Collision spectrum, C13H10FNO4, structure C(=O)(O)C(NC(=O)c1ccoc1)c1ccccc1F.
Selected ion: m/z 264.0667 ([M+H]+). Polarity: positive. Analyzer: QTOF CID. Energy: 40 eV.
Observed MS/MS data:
mass/charge | RelativeIntensity
124.057 | 222
97.046 | 54
95.014 | 999
CCS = 152.1
